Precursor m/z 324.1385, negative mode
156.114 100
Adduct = [M-H]-
Candidate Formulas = C15H23N3O3S (-0.7 ppm), C13H25FNO5P (+1.0 ppm), C17H24ClNO3 (+4.0 ppm), C12H24FN3O4S (-4.2 ppm), C18H19N3O3 (+9.6 ppm); 38 CHNOPSFCl formulas within 10 ppm
Formula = C15H23N3O3S
Smiles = NC(=O)CN1CCC(NS(=O)(=O)CCc2ccccc2)CC1
Instrument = Bruker timsTOF Pro 2
Collision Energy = 20/40/60 eV combined
Ccs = 181.4
